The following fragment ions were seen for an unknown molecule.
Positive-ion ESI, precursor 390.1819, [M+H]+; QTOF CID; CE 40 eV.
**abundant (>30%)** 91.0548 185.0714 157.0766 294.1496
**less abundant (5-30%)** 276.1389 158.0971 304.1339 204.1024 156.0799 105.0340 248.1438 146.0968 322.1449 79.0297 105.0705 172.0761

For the [M+H]+ case the neutral comes to 390.1819 - 1.0073 = 389.1746 Da.
How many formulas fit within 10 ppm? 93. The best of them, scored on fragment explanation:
C16H23N9OS 0.0 ppm, 87%
C20H24FN3O4 -1.2 ppm, 84%
C23H23N3O3 +1.8 ppm, 96%
C13H21F2N9O3 +2.8 ppm, 81%
C18H24ClN7O +4.0 ppm, 96%
Fragment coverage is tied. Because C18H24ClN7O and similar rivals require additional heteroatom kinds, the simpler C23H23N3O3 is chosen (+1.8 ppm; RDBE 14).
Identify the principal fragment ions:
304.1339 C20H18NO2+, loss of C3H6N2O
294.1496 C19H20NO2+, loss of C4H4N2O
276.1389 C19H18NO+, loss of C4H6N2O2
185.0714 C11H9N2O+, loss of C12H15NO2
158.0971 C11H12N+, loss of C12H12N2O3
157.0766 C10H9N2+, loss of C13H15NO3
91.0548 C7H7+, loss of C16H17N3O3; benzyl/tropylium
The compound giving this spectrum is 4-phenyl-1-{4-[(1H-pyrazol-1-yl)methyl]benzoyl}piperidine-4-carboxylic acid, C23H23N3O3, SMILES O=C(c1ccc(Cn2cccn2)cc1)N1CCC(C(=O)O)(c2ccccc2)CC1.
